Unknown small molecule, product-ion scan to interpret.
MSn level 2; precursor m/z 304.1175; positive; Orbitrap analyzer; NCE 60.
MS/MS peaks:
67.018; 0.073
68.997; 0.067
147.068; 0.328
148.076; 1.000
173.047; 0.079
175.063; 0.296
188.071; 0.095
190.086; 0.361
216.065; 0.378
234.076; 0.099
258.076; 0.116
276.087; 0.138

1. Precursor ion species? [M+H]+
2. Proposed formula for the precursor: C16H18NO5+
3. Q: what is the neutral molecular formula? C16H17NO5
4. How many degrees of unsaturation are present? 9
5. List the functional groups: ester; phenol; methoxy; benzene ring; pyridine
6. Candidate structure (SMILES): CCOC(=O)c1c(O)cc(=O)n(-c2ccc(OC)cc2)c1C
